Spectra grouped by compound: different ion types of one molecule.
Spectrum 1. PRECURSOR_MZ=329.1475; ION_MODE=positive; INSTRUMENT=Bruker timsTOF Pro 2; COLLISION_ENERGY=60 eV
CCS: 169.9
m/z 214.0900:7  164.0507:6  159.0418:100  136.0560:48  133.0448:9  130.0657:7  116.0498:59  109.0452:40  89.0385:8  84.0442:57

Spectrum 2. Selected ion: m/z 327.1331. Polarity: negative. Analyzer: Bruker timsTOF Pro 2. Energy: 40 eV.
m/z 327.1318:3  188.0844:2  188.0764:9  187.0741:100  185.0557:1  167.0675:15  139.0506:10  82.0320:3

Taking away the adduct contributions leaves 328.1402 from 329.1475 as [M+H]+; 328.1404 from 327.1331 as [M-H]-.
Composition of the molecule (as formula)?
C16H19F3N2O2
Can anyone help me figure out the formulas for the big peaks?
from the [M+H]+ precursor, 109.0452 C7H6F+; 84.0442 C4H6NO+
What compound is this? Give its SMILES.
CC(C)(CNC(=O)C1CCC(=O)N1)c1cccc(C(F)(F)F)c1
